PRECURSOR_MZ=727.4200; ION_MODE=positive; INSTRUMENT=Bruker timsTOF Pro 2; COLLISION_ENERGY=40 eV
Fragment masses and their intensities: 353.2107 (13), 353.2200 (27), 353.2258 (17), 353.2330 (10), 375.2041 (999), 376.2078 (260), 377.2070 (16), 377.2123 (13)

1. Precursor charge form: [2M+Na]+
2. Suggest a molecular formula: C22H28N2O2
3. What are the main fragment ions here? 375.2041 C22H28N2NaO2+
